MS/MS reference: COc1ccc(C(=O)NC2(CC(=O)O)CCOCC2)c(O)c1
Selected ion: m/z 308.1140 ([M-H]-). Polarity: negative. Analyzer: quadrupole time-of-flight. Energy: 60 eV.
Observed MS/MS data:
- over 30%: 105.022 [C6H3NO-]	108.022 [C6H4O2-]	121.029 [C7H5O2-]	133.017 [C7H3NO2-]	151.028 [C7H5NO3-]
- 5 to 30%: 118.029 [C7H4NO-]	148.040 [C8H6NO2-]	166.050 [C8H8NO3-]
CCS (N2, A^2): 170.9
